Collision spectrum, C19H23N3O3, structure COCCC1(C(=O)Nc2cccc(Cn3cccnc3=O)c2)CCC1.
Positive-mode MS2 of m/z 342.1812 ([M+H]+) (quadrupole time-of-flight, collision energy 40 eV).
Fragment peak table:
81.0701 / 311, 111.0811 / 503, 120.0815 / 479, 146.0610 / 198, 186.0921 / 213, 188.1076 / 1000, 214.1235 / 190, 216.1387 / 238
CCS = 184.8
